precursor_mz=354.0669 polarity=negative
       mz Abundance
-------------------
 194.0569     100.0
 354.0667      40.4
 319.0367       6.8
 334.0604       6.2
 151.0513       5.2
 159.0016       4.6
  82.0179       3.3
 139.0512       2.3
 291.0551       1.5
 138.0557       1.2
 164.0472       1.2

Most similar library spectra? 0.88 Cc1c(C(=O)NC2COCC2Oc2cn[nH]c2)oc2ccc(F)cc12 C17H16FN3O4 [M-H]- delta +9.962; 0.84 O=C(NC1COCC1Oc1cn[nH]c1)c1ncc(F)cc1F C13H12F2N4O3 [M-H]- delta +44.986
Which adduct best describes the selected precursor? [M-H]-
Predicted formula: C15H15ClFN3O4
Annotate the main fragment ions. 334.0604 C15H13ClN3O4-, 319.0367 C14H10ClN3O4-, 194.0569 C8H8N3O3-
Assigned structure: O1CC(NC(=O)c2cc(OC)cc(Cl)c2F)C(Oc2cn[nH]c2)C1
What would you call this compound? 3-chloro-2-fluoro-5-methoxy-N-[(3S,4S)-4-(1H-pyrazol-4-yloxy)oxolan-3-yl]benzamide
Instrument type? Bruker timsTOF Pro 2
CE: 20 eV
Collision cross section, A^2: 174.8
